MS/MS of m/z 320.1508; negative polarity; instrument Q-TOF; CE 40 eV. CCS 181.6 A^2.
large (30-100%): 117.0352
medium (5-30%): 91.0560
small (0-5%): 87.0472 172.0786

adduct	[M-H]-
candidate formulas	C17H23NO5 (+1.4 ppm), C10H21ClFN9 (-3.6 ppm), C12H24ClN5O3 (+4.1 ppm), C18H24FNOS (+5.6 ppm), C13H19N7O3 (+9.8 ppm); 28 CHNOPSFCl formulas within 10 ppm
formula	C17H23NO5
fragments	117.0352 C8H5O-, 91.0560 C7H7-
smiles	C1N(C(=O)Cc2ccc(C(=O)O)cc2)CC(COC)OC1(C)C
